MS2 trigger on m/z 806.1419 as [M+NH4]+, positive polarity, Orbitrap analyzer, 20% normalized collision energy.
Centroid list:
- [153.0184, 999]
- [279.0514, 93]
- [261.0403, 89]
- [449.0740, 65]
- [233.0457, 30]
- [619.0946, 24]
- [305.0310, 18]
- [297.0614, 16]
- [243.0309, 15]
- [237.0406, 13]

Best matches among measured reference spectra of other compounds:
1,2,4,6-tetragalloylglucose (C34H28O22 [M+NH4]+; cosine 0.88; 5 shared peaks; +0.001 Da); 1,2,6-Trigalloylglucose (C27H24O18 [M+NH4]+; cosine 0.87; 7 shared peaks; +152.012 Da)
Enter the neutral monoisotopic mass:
788.1072
Best-fit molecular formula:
C34H28O22
Assign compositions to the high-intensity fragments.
153.0184 C7H5O4+
rdbe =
21
Likely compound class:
Tannins
Classification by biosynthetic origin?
Shikimates and Phenylpropanoids; Phenolic acids (C6-C1)
Canonical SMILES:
O=C(OCC1OC(OC(=O)c2cc(O)c(O)c(O)c2)C(O)C(OC(=O)c2cc(O)c(O)c(O)c2)C1OC(=O)c1cc(O)c(O)c(O)c1)c1cc(O)c(O)c(O)c1
Structure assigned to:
1,3,4,6-Tetragalloylglucose
source_family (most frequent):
Euphorbiaceae
